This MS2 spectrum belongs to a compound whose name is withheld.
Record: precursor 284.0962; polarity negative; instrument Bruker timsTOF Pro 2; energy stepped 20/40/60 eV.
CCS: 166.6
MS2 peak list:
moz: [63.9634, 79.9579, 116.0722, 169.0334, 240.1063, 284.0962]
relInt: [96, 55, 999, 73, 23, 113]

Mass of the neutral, [M-H]- basis: 284.0962 + 1.0073 = 285.1035 Da
For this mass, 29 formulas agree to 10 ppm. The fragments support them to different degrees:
C13H19NO4S 0.0 ppm, 100%
C7H20N5O3PS +3.6 ppm, 100%
C10H20FNO5S -4.0 ppm, 94%
C11H18F3NO2S +8.6 ppm, 96%
C9H15N7O2S +9.4 ppm, 96%
Equal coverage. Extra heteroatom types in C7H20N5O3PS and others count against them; C13H19NO4S stands (0.0 ppm, RDBE 5).
So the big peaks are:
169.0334 C8H9O2S-, loss of C5H9NO2
116.0722 C5H10NO2-, loss of C8H8O2S
79.9579 O3S-, loss of C13H18NO
63.9634 O2S-, loss of C13H18NO2
Possible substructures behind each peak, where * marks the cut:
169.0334 *S(=O)(=O)Cc1ccc(C)cc1
116.0722 *N(CCC)CC(=O)O
Matched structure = 2-[N-propyl(4-methylphenyl)methanesulfonamido]acetic acid, C13H19NO4S, CCCN(CC(=O)O)S(=O)(=O)Cc1ccc(C)cc1
